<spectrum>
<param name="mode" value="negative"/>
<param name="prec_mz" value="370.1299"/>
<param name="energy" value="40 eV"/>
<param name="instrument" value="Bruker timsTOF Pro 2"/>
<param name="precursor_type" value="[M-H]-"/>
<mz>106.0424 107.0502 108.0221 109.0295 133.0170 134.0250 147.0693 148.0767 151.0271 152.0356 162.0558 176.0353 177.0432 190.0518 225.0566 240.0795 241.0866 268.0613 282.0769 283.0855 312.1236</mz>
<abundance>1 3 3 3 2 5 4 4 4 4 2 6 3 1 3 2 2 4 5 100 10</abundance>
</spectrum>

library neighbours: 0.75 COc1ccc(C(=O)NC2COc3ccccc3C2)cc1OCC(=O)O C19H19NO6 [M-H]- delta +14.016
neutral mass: 371.1369
formula: C20H21NO6
fragments: 312.1236 C18H18NO4-, 283.0855 C16H13NO4-, 176.0353 C9H6NO3-
smiles: CCOc1cc(C(=O)NC2COc3ccccc3C2)ccc1OCC(=O)O
name: 2-{4-[(3,4-dihydro-2H-1-benzopyran-3-yl)carbamoyl]-2-ethoxyphenoxy}acetic acid
